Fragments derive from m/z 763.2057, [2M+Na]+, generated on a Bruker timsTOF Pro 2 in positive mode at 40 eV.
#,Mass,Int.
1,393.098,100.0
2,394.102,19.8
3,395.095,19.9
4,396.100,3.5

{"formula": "C20H19ClN2O3"}
